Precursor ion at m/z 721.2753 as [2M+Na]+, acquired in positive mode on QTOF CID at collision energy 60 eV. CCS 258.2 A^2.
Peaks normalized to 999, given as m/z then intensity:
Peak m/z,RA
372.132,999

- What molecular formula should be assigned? C20H19N3O3
